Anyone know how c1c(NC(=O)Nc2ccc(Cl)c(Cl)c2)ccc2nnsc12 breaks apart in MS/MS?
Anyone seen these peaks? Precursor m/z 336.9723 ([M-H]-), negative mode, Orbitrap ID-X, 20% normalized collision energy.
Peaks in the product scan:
122.0070; 3%
150.0132; 100%
159.9727; 5%
